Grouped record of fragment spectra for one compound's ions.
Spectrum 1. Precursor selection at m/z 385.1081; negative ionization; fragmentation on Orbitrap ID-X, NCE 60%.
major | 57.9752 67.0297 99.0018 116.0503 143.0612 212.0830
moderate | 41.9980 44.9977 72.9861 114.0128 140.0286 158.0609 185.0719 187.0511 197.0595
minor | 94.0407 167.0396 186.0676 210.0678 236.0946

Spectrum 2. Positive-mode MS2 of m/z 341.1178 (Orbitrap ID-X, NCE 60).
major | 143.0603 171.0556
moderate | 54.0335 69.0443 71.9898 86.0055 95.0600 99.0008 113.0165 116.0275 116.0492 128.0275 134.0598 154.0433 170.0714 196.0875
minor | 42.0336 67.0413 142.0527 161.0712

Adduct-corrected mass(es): 340.1099 from 385.1081 as [M+HCOO]-; 340.1105 from 341.1178 as [M+H]+.
Anyone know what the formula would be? C16H16N6OS. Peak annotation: from the [M+H]+ precursor, 171.0556 C10H7N2O+; 170.0714 C10H8N3+; 154.0433 C6H8N3S+; 143.0603 C9H7N2+; 116.0492 C8H6N+. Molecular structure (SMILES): Cc1nnc(N2CC(NC(=O)c3cccc(-n4cccn4)c3)C2)s1.
